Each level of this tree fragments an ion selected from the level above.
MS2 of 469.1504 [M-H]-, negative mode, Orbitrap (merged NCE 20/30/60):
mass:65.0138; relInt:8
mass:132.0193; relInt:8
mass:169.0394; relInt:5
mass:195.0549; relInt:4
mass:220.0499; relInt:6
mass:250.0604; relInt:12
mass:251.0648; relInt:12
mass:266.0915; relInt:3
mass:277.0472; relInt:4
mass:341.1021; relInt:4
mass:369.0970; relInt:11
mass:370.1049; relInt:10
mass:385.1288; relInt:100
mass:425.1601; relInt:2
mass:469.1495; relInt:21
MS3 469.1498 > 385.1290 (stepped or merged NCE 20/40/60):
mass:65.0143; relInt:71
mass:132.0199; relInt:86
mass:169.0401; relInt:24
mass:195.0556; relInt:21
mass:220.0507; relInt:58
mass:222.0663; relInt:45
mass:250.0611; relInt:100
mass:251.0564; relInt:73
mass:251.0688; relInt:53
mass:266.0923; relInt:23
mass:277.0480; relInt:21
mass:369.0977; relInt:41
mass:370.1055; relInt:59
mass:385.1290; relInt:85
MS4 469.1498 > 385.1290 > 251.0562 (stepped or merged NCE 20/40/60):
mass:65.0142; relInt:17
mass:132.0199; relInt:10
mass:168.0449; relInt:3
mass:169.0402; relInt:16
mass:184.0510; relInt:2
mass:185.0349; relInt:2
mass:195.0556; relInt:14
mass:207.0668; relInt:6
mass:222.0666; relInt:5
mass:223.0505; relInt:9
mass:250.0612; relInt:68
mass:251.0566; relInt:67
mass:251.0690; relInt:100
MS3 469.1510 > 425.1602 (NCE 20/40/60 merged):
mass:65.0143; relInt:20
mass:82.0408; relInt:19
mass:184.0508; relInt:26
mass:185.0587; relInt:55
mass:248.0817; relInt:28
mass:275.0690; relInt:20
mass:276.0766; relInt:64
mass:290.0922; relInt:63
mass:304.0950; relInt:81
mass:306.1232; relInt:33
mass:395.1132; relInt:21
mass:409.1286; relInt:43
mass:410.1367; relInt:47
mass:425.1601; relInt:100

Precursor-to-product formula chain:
C26H21N4O5- -(CO2)-> C25H21N4O3-
- Anyone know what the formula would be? C26H22N4O5
- What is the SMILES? c12c(C(=O)Nc3ccccc3)cnn1C(c1ccc(OC)cc1)CC(c1c(O)cc(C)oc1=O)=N2
